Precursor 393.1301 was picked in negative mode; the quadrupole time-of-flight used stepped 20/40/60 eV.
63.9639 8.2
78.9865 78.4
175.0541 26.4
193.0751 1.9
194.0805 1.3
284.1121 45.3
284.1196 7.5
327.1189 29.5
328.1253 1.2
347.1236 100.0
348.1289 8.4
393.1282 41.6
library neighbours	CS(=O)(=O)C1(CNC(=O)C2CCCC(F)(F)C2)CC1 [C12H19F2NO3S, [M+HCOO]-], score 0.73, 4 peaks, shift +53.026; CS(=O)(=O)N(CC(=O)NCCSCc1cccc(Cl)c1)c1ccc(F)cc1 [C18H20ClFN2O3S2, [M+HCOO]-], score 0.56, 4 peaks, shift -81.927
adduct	[M+HCOO]-
candidate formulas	C15H22F2N2O3S (-0.1 ppm), C26H17F (+1.3 ppm), C9H25ClN6O4S (-7.9 ppm); 83 CHNOPSFCl formulas within 10 ppm
formula	C15H22F2N2O3S
smiles	c1c(F)ccc(C(CC)NC(=O)NC(C)CCS(C)(=O)=O)c1F
